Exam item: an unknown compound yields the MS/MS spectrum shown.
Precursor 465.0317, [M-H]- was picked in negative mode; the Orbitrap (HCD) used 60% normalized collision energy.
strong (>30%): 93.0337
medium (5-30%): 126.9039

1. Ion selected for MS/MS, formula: C19H18IN2O4-
2. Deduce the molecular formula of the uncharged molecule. C19H19IN2O4
3. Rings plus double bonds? 11
4. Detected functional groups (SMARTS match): amide; alcohol; carbamate; benzene ring; pyrrolidine
5. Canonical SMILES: Ic1ccc(NC(=O)C2CC(O)CN2C(=O)Oc2ccccc2)c(C)c1
